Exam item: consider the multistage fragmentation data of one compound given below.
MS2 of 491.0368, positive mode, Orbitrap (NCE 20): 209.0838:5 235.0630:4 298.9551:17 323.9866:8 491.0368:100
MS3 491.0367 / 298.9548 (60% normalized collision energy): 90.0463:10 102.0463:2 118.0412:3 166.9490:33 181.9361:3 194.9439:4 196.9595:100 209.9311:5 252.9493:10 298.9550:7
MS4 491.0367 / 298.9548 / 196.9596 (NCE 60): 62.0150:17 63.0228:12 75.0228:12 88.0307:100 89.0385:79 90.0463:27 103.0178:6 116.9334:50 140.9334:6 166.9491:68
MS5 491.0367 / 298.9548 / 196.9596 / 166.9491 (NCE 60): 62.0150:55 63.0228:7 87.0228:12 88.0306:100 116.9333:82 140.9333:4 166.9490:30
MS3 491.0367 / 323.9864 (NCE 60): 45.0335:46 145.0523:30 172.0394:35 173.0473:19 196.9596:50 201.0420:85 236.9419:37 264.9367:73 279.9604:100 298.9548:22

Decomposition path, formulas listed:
C22H21BrClN2O4+, minus C9H10ClN gives C13H11BrNO4+
Adduct: [M+H]+
Formula: C22H20BrClN2O4
Smiles: COc1cc(Br)cc2cc(C(=O)N3CCN(c4ccc(C)c(Cl)c4)CC3)c(=O)oc12
